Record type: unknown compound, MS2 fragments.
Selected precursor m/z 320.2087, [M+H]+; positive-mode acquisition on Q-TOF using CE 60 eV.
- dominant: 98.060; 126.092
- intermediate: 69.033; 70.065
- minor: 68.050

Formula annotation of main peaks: 126.092 C7H12NO+, 98.060 C5H8NO+, 70.065 C4H8N+
Which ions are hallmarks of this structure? 70.065 = pyrrolinium (proline/pyrrolidine immonium)
What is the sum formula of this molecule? C16H25N5O2
Proposed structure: NC(=O)c1cn[nH]c1C1CCCCN1CCCN1CCCC1=O
